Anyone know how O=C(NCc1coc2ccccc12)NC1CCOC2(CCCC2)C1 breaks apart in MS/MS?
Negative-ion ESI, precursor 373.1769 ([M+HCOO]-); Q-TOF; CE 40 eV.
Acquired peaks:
DOMINANT (30-100%): 119.051	146.061
INTERMEDIATE (5-30%): 117.035	172.041
